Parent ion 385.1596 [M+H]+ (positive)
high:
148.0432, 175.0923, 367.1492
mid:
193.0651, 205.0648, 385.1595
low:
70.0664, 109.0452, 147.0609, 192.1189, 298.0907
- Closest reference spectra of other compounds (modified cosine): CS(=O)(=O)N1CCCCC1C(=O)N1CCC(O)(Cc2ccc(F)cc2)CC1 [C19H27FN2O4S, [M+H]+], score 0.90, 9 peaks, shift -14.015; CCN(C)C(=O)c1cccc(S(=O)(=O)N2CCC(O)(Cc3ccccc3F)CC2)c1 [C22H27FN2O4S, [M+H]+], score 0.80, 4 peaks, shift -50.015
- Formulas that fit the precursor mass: C19H29O4PS (-0.2 ppm), C18H25FN2O4S (+1.1 ppm), C13H26ClFN6O2S (+3.3 ppm), C10H21F5N6O4 (-5.5 ppm); 111 CHNOPSFCl formulas within 10 ppm
- Based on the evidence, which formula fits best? C18H25FN2O4S
- Write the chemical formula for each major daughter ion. 367.1492 C18H24FN2O3S+; 175.0923 C12H12F+; 148.0432 C5H10NO2S+
- Which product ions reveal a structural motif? 109.0452 = fluorobenzyl; 70.0664 = pyrrolinium (proline/pyrrolidine immonium)
- Elucidated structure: CS(=O)(=O)N1CCCC1C(=O)N1CCC(O)(Cc2cccc(F)c2)CC1
- Instrument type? Bruker timsTOF Pro 2
- Which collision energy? 20 eV
- CCS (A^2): 189.8
